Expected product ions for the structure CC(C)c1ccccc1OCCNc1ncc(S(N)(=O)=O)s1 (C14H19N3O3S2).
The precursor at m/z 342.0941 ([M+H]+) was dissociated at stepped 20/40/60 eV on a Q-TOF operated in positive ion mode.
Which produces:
strong (>30%): 206.006 342.095
medium (5-30%): 98.007 125.017 126.025 178.995 300.047
weak (<5%): 97.994 99.014 100.022 127.033 178.982
